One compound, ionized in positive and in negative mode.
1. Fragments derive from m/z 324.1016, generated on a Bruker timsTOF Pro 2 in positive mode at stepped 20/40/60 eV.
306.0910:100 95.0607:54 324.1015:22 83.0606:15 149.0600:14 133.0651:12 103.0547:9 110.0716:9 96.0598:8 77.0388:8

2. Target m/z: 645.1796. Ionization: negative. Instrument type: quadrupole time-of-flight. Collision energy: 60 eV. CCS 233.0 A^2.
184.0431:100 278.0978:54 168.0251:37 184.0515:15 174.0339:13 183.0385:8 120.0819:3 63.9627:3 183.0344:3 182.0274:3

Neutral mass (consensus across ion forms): 323.0943 from 324.1016 as [M+H]+; 323.0934 from 645.1796 as [2M-H]-
1. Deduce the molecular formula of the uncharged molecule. C14H17N3O4S
2. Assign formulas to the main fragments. from the [2M-H]- precursor, 184.0431 C8H10NO2S-, 174.0339 C5H8N3O2S-
3. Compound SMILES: CCc1ccc(S(=O)(=O)NCc2cnn(C)c2)cc1C(=O)O
